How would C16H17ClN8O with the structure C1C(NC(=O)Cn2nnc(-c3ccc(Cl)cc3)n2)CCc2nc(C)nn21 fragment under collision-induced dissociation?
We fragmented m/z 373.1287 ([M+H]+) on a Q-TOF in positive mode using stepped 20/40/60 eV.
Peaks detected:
> 30 %: m/z 136.0875, 179.0933, 345.1232
5–30 %: m/z 68.0500, 97.0640, 110.0716, 134.0718, 138.0110, 152.1059, 163.0985, 190.1090, 373.1287
≤ 5 %: m/z 95.0610, 165.0203, 167.0373
Ion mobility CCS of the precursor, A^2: 182.8
